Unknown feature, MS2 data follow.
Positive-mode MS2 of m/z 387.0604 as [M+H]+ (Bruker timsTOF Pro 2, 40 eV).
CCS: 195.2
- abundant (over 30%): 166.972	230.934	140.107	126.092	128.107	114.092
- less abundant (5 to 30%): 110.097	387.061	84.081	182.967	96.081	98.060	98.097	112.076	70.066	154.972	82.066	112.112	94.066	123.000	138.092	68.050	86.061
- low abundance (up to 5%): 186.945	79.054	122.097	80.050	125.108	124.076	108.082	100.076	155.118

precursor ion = C16H20ClN2O3S2+
formula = C16H19ClN2O3S2
smiles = O=S(=O)(NCC1CN(C2CC2)CCO1)c1cc2cc(Cl)ccc2s1
